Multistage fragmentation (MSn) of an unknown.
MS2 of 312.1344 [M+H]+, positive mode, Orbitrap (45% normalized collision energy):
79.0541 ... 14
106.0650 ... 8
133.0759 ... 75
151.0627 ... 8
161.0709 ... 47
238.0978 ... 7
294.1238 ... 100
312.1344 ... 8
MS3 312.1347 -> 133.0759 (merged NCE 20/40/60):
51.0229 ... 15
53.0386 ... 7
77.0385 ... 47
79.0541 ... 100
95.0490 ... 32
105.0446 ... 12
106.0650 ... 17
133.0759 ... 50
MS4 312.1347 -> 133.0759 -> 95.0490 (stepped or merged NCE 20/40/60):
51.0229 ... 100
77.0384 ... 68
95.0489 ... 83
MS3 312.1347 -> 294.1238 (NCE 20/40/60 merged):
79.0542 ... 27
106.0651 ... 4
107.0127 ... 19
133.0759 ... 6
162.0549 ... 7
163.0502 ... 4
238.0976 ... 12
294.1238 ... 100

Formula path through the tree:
C17H18N3O3+ -(C9H9NO3)-> C8H9N2+
C17H18N3O3+ -(H2O)-> C17H16N3O2+
formula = C17H17N3O3
smiles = O=C(Nc1ccc2c(c1)OCCO2)c1ncnc2c1CCCC2
